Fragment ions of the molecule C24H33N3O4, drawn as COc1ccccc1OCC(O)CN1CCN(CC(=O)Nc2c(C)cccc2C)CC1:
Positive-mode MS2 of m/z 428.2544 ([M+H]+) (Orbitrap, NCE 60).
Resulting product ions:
masses = [56.0495, 58.0651, 70.0651, 71.0730, 82.0651, 97.0762, 98.0840, 101.1075, 111.0919, 113.1075, 114.1155, 122.0366];
heights = [10.9, 12.7, 52.3, 7.0, 7.0, 40.7, 100.0, 6.3, 19.6, 27.2, 8.6, 7.5];
ion = ["C3H6N+", "C3H8N+", "C4H8N+", "C4H9N+", "C5H8N+", "C5H9N2+", "C5H10N2+", "C5H13N2+", "C6H11N2+", "C6H13N2+", "C6H14N2+", "C7H6O2+"]
